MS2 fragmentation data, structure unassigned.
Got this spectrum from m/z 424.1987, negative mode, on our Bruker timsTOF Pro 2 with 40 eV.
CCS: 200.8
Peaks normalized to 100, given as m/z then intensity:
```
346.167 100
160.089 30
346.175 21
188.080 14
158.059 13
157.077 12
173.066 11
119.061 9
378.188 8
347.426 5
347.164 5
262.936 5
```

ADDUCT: [M+HCOO]-
PRECURSOR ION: C22H26N5O4-
FRAGMENTS: 346.167 C20H20N5O-, 160.089 C9H10N3-, 157.077 C10H9N2-, 119.061 C7H7N2-
FORMULA: C21H25N5O2
SMILES: C1(NC(=O)c2cnn(Cc3ccccc3)c2)CCCc2cn(CCOC)nc21
